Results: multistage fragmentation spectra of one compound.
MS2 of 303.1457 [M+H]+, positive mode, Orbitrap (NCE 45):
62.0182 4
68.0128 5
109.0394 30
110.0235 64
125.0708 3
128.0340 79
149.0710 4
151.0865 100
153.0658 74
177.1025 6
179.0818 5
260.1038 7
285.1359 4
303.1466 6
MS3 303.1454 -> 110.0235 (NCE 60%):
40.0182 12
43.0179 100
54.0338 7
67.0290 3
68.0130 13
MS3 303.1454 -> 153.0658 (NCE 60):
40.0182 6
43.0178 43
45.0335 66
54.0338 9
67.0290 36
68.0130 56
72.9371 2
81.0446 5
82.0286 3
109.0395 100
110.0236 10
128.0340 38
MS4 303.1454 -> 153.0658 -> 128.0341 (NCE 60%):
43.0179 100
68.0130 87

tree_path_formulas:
C15H19N4O3+ -(C10H15N3O)-> C5H4NO2+
C15H19N4O3+ -(C8H10N2O)-> C7H9N2O2+
{"formula": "C15H18N4O3", "smiles": "COc1ccnc(N2CCN(C(=O)c3ncoc3C)CC2)c1", "name": "1-(4-methoxypyridin-2-yl)-4-(5-methyl-1,3-oxazole-4-carbonyl)piperazine"}
